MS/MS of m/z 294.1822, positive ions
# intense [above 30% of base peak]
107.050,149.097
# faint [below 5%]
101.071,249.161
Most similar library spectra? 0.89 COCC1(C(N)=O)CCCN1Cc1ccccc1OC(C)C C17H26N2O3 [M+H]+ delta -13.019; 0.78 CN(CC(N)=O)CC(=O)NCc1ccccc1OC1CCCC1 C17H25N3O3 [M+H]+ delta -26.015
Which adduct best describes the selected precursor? [M+H]+
Empirical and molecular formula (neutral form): C15H23N3O3
Enter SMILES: CC(C)Oc1ccc(CNC(=O)CN(C)CC(N)=O)cc1
Instrument: Bruker timsTOF Pro 2
Which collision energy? 20 eV
CCS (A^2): 181.9
